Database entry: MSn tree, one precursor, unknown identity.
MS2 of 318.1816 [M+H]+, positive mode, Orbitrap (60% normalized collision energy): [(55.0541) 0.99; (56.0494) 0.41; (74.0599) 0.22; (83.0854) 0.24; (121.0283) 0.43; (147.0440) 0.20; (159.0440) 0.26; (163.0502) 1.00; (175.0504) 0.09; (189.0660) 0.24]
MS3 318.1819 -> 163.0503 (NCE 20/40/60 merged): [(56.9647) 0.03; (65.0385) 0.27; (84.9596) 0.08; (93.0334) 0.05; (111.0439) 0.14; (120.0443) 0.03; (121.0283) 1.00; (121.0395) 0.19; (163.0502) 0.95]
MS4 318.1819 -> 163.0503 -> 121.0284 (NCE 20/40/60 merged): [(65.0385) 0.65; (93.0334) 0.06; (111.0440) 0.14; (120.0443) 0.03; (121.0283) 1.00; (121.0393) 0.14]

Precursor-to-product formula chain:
C17H24N3O3+ -(C9H17NO)-> C8H7N2O2+ -(CH2N2)-> C7H5O2+
{"formula": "C17H23N3O3", "smiles": "OC(CNC1CCCCC1)COc1ccc(-c2nnco2)cc1", "name": "1-(cyclohexylamino)-3-[4-(1,3,4-oxadiazol-2-yl)phenoxy]propan-2-ol"}
